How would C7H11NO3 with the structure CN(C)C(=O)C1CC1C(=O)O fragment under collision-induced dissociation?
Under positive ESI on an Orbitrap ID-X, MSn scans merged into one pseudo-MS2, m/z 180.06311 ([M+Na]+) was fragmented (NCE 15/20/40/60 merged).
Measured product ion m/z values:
MZ	Relative	annotation
180.06301	100	C7H11NNaO3+
135.00496	74	C5H4NaO3+
125.01028	5
118.00129	7
106.99961	5
87.99974	6
86.00328	6
